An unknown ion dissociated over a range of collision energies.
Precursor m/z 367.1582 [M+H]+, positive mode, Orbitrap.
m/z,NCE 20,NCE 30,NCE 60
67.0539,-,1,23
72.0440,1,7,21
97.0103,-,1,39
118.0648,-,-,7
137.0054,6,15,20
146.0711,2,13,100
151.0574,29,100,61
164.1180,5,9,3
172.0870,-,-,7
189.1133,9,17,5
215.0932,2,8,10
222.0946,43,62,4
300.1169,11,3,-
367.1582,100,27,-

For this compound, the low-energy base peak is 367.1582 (C20H23N4OS+) and the high-energy base peak is 146.0711 (C8H8N3+).
FRAGMENTS	222.0946 C12H16NOS+, 215.0932 C11H11N4O+, 189.1133 C10H13N4+, 151.0574 C9H11S+, 146.0711 C8H8N3+, 137.0054 C7H5OS+, 97.0103 C5H5S+, 72.0440 C3H6NO+
FORMULA	C20H22N4OS
SMILES	n1cc(-c2cccnc2)cn1CCNC(=O)C1(c2cccs2)CCCC1
